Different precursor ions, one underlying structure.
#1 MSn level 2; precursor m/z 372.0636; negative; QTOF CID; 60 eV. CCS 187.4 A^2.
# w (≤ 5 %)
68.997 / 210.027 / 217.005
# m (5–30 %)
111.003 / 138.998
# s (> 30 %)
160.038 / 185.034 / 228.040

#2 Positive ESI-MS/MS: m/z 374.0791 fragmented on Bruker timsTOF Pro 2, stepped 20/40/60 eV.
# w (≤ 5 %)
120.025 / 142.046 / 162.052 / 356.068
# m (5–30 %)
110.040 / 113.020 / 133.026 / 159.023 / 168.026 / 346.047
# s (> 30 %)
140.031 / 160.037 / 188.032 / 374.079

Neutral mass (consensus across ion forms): 373.0709 from 372.0636 as [M-H]-; 373.0718 from 374.0791 as [M+H]+
So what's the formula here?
C15H14F3N3O3S
Interpreted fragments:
from the [M-H]- precursor, 185.034 C8H4F3N2-; 160.038 C7H5F3N-; 111.003 C4H3N2S-; 68.997 CF3-
Enter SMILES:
CCOC(=O)c1sc(NC(=O)c2ccc(C(F)(F)F)nc2C)nc1C
